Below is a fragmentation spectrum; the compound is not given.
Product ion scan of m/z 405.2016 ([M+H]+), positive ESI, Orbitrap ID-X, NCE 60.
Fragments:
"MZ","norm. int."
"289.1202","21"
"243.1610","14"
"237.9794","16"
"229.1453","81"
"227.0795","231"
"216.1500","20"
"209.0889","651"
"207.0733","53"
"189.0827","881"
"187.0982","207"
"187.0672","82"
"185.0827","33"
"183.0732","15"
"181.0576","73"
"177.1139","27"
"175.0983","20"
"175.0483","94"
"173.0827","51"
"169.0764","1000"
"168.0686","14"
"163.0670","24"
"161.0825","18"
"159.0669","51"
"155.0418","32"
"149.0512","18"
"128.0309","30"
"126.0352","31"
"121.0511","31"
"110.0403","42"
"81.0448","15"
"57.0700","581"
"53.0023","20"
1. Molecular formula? C20H23F3N6
2. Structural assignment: CC(C)(C)c1ccc2nnc(C3CCN(c4ncccc4C(F)(F)F)CC3)n2n1
3. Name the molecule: 2-(4-{6-tert-butyl-[1,2,4]triazolo[4,3-b]pyridazin-3-yl}piperidin-1-yl)-3-(trifluoromethyl)pyridine
